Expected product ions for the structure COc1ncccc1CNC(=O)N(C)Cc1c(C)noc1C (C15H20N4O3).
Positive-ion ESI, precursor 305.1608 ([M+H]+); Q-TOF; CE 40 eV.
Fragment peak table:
strong (>30%): 92.050 [C6H6N+] 122.060 [C7H8NO+] 165.067 [C8H9N2O2+]
medium (5-30%): 68.050 [C4H6N+] 94.066 [C6H8N+] 110.060 [C6H8NO+]
weak (<5%): 78.035 [C5H4N+] 108.045 [C6H6NO+]
Ion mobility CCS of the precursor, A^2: 162.2
